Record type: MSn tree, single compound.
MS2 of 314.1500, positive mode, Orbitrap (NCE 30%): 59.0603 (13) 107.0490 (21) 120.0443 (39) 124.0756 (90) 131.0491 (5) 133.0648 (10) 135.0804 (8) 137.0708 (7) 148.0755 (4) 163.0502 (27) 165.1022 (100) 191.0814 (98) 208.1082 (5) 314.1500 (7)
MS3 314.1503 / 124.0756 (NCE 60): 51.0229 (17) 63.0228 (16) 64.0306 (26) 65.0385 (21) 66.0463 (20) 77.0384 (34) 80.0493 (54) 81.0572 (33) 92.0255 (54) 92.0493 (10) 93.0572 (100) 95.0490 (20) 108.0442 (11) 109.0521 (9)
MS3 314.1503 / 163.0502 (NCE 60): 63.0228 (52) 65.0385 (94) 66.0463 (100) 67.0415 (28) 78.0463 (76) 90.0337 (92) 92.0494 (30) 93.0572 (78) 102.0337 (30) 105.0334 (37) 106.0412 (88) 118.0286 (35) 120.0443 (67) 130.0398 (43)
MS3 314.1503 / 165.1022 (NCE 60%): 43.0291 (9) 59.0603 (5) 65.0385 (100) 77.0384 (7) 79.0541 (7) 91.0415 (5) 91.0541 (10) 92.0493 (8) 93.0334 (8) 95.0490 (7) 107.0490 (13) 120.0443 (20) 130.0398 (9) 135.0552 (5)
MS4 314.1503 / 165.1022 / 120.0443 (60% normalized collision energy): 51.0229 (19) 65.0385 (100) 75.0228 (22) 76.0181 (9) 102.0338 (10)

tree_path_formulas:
C17H20N3O3+, minus C10H10N2O2 gives C7H10NO+
C17H20N3O3+, minus C9H13NO gives C8H7N2O2+
C17H20N3O3+, minus C8H7NO2 gives C9H13N2O+, minus C2H7N gives C7H6NO+
{"adduct": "[M+H]+", "formula": "C17H19N3O3", "smiles": "CCOc1ccccc1C=NNC(=O)Nc1ccc(OC)cc1", "name": "(2E)-2-(2-ethoxybenzylidene)-N-(4-methoxyphenyl)hydrazinecarboxamide"}
